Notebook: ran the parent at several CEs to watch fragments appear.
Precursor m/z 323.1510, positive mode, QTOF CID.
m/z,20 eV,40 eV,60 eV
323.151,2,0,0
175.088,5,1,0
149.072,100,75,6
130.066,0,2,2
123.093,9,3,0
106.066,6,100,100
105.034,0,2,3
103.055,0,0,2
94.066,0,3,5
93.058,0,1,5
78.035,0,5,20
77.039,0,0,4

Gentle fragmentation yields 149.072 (C8H9N2O+) as the main ion, while stronger fragmentation makes 106.066 (C7H8N+) the main ion.
ADDUCT	[M+H]+
FORMULA	C18H18N4O2
SMILES	c1ccnc(CCNC(=O)NCc2cc(-c3ccccc3)on2)c1
NAME	3-[(5-phenyl-1,2-oxazol-3-yl)methyl]-1-[2-(pyridin-2-yl)ethyl]urea
